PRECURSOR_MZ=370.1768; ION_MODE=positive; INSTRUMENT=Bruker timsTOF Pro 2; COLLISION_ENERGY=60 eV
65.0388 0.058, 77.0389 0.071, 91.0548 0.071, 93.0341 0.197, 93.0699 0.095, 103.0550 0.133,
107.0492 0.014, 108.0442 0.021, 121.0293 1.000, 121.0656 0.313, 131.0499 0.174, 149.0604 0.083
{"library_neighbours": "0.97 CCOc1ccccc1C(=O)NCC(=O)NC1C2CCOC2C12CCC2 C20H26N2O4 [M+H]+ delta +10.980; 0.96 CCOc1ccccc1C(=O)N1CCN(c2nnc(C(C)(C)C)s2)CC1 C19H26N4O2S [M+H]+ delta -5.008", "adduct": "[M+H]+", "formula": "C20H23N3O4", "smiles": "CCOc1ccccc1C(=O)N1CCCC1C(=O)NCc1ccc(O)nc1"}
